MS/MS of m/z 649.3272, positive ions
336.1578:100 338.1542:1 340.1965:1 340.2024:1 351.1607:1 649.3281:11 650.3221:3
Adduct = [2M+Na]+
Formula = C19H23NO3
Rdbe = 9
Instrument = Bruker timsTOF Pro 2
Collision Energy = 20 eV
Ccs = 261.8
